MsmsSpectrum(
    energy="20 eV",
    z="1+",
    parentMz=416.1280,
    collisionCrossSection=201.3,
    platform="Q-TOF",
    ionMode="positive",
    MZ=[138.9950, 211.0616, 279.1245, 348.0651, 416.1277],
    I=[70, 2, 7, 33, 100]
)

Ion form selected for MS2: [M+H]+. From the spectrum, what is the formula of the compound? C23H18ClN5O. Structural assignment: N#Cc1c(NC(=O)c2ccccc2Cl)n(CC2CCC2)c2nc3ccccc3nc12. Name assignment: 2-chloro-N-[3-cyano-1-(cyclobutylmethyl)-1H-pyrrolo[2,3-b]quinoxalin-2-yl]benzamide.
